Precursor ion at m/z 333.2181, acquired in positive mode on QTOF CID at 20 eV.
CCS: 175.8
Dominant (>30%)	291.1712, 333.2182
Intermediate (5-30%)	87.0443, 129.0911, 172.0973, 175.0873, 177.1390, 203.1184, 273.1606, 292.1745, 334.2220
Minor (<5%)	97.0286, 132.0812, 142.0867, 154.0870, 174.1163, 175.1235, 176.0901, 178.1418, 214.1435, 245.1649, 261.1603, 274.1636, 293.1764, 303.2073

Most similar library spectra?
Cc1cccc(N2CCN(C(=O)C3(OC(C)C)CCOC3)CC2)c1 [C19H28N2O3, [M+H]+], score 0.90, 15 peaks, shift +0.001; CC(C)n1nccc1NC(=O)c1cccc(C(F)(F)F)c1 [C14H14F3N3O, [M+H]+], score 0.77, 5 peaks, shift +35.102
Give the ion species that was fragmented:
[M+H]+
Neutral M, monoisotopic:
332.2100
Identify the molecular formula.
C19H28N2O3
For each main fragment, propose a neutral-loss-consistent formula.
291.1712 C16H23N2O3+, 273.1606 C16H21N2O2+, 203.1184 C12H15N2O+, 177.1390 C11H17N2+, 175.0873 C10H11N2O+, 172.0973 C8H14NO3+, 129.0911 C7H13O2+, 87.0443 C4H7O2+
Please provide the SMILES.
CC(C)OC1(C(=O)N2CCCN(c3ccccc3)CC2)CCOC1
Best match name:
1-phenyl-4-[3-(propan-2-yloxy)oxolane-3-carbonyl]-1,4-diazepane
